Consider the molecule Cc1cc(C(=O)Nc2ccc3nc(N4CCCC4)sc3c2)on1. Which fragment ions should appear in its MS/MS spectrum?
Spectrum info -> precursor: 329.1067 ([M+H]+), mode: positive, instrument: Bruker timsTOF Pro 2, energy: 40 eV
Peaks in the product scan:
- intermediate, 5-30%: 176.031,177.047 [C9H9N2S+],190.043 [C9H8N3S+],202.044 [C10H8N3S+],204.073 [C11H12N2S+],218.075 [C11H12N3S+],219.082,221.077,228.060 [C12H10N3S+],232.085,248.068,260.048 [C12H10N3O2S+],273.117 [C14H17N4S+],327.091
- dominant, above 30% of base peak: 188.028 [C9H6N3S+],204.023 [C9H6N3OS+],230.075 [C12H12N3S+],246.070 [C12H12N3OS+],287.060 [C13H11N4O2S+],329.107 [C16H17N4O2S+]
